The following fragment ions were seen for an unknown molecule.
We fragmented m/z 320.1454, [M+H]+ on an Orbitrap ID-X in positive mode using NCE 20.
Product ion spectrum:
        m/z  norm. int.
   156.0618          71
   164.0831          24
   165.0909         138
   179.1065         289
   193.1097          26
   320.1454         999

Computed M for [M+H]+: 320.1454 - 1.0073 = 319.1381
21 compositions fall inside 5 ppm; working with C18H19F2NO2 (-0.8 ppm; RDBE 9).
Major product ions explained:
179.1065 C11H15O2+, loss of C7H5F2N
165.0909 C10H13O2+, loss of C8H7F2N
156.0618 C8H8F2N+, loss of C10H12O2
Here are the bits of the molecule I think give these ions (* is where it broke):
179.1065 *CCc1cc(OC)c(OC)cc1C*
Spectrum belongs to 2-[(3,5-difluorophenyl)methyl]-6,7-dimethoxy-1,2,3,4-tetrahydroisoquinoline (C18H19F2NO2); structure given as COc1cc2c(cc1OC)CN(Cc1cc(F)cc(F)c1)CC2.
